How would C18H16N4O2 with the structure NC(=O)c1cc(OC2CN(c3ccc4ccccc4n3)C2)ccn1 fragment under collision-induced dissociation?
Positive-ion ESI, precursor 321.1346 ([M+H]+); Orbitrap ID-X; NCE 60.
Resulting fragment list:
128.0490:34 143.0725:4 146.0596:100 156.0803:3 157.0755:20 166.0649:4 168.0678:13 181.0757:5 182.0835:9 183.0914:32
